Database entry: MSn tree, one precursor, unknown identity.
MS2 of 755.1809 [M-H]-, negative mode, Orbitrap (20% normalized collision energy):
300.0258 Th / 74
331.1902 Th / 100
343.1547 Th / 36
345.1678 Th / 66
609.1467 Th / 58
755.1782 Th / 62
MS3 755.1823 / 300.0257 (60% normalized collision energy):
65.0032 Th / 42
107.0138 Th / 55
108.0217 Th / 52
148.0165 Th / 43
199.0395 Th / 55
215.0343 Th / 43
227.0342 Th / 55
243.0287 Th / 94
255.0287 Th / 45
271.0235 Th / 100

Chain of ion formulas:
C36H35O18-, minus C21H27O11 gives C15H8O7-
FORMULA: C36H36O18
SMILES: CC1OC(OCC2OC(Oc3c(-c4ccc(O)c(O)c4)oc4cc(O)cc(O)c4c3=O)C(O)C(O)C2OC(=O)C=Cc2ccc(O)cc2)C(O)C(O)C1O
NAME: Variabiloside E
